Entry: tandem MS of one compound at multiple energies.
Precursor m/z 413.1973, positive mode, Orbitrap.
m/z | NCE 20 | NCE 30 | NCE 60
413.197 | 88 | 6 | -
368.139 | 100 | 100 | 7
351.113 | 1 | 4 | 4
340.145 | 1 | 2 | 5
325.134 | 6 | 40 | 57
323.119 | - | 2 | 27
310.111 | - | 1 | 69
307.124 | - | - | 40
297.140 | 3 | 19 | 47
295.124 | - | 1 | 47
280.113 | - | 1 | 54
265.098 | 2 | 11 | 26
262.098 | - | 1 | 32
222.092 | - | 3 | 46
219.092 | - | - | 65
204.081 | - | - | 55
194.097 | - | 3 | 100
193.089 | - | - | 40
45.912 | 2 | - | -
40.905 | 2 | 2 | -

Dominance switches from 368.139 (C23H18N3O2+) to 194.097 (C14H12N+) across the collision energy range.
adduct	[M+H]+
formula	C25H24N4O2
smiles	CN(C)Cc1cccc(N=C(c2ccccc2)c2c(O)[nH]c3cc(C(N)=O)ccc23)c1
